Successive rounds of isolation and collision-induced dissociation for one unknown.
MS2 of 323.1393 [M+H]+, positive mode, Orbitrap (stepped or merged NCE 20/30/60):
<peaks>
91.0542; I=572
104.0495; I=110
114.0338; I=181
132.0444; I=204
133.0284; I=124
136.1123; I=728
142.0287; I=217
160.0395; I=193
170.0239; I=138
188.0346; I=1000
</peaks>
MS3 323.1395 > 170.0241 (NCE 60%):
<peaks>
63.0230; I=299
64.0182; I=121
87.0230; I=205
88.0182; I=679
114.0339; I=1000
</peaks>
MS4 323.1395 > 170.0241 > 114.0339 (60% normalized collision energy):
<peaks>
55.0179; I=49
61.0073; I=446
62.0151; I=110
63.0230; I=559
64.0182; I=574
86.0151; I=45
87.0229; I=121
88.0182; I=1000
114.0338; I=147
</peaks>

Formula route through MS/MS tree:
C19H19N2O3+ -(C9H15NO)-> C10H4NO2+ -(C2O2)-> C8H4N+
Q: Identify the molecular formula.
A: C19H18N2O3
Q: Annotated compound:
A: TYRPHOSTIN AG 555
Q: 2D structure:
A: c1ccccc1CCCNC(=O)C(C#N)=Cc1ccc(O)c(O)c1
